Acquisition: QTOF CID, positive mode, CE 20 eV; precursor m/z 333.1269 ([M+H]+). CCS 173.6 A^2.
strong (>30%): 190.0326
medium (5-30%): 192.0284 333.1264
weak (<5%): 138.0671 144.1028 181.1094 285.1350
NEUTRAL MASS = 332.1195
PRECURSOR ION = C17H21N2O3S+
FRAGMENTS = 190.0326 C10H8NOS+; 144.1028 C7H14NO2+
FORMULA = C17H20N2O3S
RDBE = 9
GROUPS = amide; lactam; methoxy; thioether; benzene ring; piperidine
SMILES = C1CC(OC)CCN1C(=O)C12CCC(=O)N1c1ccccc1S2
